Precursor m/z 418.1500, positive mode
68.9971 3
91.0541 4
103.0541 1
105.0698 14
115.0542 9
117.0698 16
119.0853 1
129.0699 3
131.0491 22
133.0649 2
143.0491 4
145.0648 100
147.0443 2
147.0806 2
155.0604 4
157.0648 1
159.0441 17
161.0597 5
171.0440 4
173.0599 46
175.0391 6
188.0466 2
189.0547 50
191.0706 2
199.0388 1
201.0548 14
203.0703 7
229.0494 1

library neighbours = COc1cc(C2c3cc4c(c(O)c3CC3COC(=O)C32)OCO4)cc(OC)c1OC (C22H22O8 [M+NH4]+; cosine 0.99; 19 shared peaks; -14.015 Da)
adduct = [M+NH4]+
formula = C21H20O8
smiles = COc1cc(C2c3cc4c(c(O)c3CC3COC(=O)C32)OCO4)cc(OC)c1O
name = 4-hydroxy-9-(4-hydroxy-3,5-dimethoxy-phenyl)-5a,6,8a,9-tetrahydro-5H-isobenzofuro[6,5-f][1,3]benzodioxol-8-one
main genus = Podophyllum
instrument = Orbitrap ID-X
collision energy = NCE 60
